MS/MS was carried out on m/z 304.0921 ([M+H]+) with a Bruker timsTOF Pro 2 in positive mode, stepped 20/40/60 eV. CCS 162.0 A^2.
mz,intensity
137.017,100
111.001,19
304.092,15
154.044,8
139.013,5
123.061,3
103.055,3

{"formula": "C15H14FN3OS", "smiles": "O=C(CCc1ccccc1F)NCc1cn2ccsc2n1"}
